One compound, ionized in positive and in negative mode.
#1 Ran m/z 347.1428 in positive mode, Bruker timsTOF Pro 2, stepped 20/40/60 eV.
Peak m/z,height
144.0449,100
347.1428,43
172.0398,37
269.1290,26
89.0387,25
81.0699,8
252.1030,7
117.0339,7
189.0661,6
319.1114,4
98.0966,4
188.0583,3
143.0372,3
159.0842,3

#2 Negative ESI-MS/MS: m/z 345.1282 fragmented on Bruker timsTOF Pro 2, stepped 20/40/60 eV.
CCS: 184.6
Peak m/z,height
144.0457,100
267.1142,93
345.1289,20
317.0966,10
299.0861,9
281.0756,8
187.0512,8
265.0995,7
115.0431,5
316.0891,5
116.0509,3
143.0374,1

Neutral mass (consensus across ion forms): 346.1355 from 347.1428 as [M+H]+, 346.1355 from 345.1282 as [M-H]-
So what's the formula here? C18H22N2O3S
Can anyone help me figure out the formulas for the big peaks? from the [M-H]- precursor, 317.0966 C16H17N2O3S-; 299.0861 C16H15N2O2S-; 267.1142 C16H15N2O2-; 187.0512 C10H7N2O2-; 144.0457 C9H6NO-
Elucidated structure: CCS(=O)C1CCCCC1NC(=O)c1cc2ccccc2c(=O)[nH]1
